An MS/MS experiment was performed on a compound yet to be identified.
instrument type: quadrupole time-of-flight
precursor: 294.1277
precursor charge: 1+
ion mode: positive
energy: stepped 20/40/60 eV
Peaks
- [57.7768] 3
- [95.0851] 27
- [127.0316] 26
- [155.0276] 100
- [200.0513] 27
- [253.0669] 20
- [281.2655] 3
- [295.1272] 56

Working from [M+H-H2O]+: M = 294.1277 + 17.0033 = 311.1310 Da.
Formula: C14H21N3O3S, +2.0 ppm, RDBE 6 (one of 34 candidates at 10 ppm).
Formulas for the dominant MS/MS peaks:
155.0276 C6H7N2OS+, loss of C8H13NO
127.0316 C5H7N2S+, loss of C9H13NO2
95.0851 C7H11+, loss of C7H9N3O2S
In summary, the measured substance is Cc1nc(NC(=O)C(=O)NCC2(O)CCCCC2)sc1C, of composition C14H21N3O3S.
